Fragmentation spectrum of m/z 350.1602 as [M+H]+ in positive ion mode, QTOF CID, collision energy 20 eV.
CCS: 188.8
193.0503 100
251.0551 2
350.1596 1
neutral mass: 349.1525
formula: C18H23NO6
fragments: 193.0503 C10H9O4+
smiles: COc1cc(C(=O)OCC(=O)N2CCC(C)CC2)cc2c1OCCO2
